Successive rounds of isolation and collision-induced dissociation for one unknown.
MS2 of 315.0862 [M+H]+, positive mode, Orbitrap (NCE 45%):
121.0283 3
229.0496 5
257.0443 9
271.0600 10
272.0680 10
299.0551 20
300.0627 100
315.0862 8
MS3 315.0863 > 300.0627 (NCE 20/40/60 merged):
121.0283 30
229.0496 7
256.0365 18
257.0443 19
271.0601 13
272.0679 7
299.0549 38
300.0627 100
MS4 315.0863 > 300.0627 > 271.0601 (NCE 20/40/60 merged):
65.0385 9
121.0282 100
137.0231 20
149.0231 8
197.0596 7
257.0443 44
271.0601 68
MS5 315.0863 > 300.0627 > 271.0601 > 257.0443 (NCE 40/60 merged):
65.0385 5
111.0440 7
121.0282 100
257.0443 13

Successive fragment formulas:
C17H15O6+ -(CH3)-> C16H12O6+ -(CHO)-> C15H11O5+ -(CH2)-> C14H9O5+
What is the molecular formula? C17H14O6. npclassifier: Shikimates and Phenylpropanoids; Flavonoids; Flavonols. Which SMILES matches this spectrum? COc1cc(O)c2c(=O)c(OC)c(-c3ccc(O)cc3)oc2c1. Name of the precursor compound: Kumatakenin.
